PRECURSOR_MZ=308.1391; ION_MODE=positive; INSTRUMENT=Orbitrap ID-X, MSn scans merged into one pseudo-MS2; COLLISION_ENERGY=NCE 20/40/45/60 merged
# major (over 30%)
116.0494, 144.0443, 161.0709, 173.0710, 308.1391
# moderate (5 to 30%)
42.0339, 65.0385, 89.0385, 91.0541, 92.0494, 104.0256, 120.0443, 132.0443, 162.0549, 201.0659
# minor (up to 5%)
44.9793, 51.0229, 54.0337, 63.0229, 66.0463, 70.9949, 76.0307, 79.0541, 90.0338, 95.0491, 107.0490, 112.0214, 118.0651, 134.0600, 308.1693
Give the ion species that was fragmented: [M+H]+
Formula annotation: C18H17N3O2
Give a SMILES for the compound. Cc1nc(OCC(=O)NCc2ccccc2)c2ccccc2n1
